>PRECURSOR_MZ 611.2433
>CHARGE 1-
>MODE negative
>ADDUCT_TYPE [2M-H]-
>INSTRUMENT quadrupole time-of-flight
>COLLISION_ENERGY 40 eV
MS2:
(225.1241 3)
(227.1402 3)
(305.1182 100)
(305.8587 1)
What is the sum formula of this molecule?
C12H22N2O5S
What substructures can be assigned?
carboxylic acid, amide, sulfonamide, piperidine
Molecular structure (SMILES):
CC(C)(CNC(=O)C1CCCCN1S(C)(=O)=O)C(=O)O
